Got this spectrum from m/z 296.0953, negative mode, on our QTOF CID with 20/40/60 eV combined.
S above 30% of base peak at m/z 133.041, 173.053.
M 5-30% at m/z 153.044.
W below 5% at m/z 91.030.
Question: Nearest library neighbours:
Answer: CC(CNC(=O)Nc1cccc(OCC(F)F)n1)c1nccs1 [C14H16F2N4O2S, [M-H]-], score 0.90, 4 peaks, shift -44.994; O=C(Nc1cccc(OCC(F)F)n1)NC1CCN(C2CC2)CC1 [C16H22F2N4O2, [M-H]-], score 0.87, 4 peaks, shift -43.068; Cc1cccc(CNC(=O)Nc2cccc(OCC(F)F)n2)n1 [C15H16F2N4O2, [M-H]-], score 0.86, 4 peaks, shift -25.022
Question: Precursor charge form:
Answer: [M-H]-
Question: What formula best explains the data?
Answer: C12H13F2N5O2
Question: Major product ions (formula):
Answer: 173.053 C7H7F2N2O-; 133.041 C7H5N2O-; 91.030 C5H3N2-
Question: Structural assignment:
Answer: Cn1cc(NC(=O)Nc2cccc(OCC(F)F)n2)cn1
